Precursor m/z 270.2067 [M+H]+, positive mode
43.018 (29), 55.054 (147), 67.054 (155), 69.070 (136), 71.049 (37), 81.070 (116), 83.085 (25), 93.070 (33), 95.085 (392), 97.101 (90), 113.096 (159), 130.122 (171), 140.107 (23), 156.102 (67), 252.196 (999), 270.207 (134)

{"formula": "C15H27NO3", "precursor_ion": "C15H28NO3+", "fragments": "252.196 C15H26NO2+, 130.122 C7H16NO+, 113.096 C7H13O+, 95.085 C7H11+, 67.054 C5H7+", "smiles": "CC(NC(=O)CC1(O)CCCCC1)C1CCOCC1", "name": "2-(1-hydroxycyclohexyl)-N-[1-(oxan-4-yl)ethyl]acetamide", "instrument": "Orbitrap ID-X", "collision_energy": "NCE 15/20/60 merged"}
